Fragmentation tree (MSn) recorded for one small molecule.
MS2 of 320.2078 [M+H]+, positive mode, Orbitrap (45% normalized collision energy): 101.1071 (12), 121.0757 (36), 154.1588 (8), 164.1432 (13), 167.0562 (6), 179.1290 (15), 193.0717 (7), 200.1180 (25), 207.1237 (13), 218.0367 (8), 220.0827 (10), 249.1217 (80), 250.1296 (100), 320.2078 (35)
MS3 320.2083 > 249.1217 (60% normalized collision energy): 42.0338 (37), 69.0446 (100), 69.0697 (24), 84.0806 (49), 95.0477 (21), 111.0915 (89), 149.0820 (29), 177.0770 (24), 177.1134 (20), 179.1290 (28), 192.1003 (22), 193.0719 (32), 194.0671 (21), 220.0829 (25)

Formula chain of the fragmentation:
C16H26N5O2+ -(C5H11)-> C11H15N5O2+
FORMULA: C16H25N5O2
SMILES: CCCCCn1c(N2CCCCC2)nc2c1c(=O)[nH]c(=O)n2C
NAME: 3-methyl-7-pentyl-8-piperidin-1-ylpurine-2,6-dione
